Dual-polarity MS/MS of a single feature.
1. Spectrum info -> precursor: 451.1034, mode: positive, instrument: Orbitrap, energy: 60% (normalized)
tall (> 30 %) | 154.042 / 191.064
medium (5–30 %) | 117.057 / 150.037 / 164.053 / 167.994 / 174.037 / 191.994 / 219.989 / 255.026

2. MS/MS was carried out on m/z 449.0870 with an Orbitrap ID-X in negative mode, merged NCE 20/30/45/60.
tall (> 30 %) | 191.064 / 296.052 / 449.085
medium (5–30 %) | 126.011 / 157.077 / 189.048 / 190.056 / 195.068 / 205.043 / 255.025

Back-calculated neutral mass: 450.0961 from 451.1034 as [M+H]+; 450.0943 from 449.0870 as [M-H]-.
Neutral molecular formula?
C20H23ClN4O2S2
Q: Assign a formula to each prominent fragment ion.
from the [M+H]+ precursor, 255.026 C10H11N2O2S2+, 191.064 C10H11N2S+, 174.037 C10H8NS+, 167.994 C7H6NS2+, 154.042 C8H9ClN+
Compound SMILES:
Cc1cc(-c2c(C)sc(C)c2S(=O)(=O)N2CCN(c3cccc(Cl)c3)CC2)n[nH]1
Q: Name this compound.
1-(3-CHLOROPHENYL)-4-{[2,5-DIMETHYL-4-(3-METHYL-1H-PYRAZOL-5-YL)THIOPHEN-3-YL]SULFONYL}PIPERAZINE
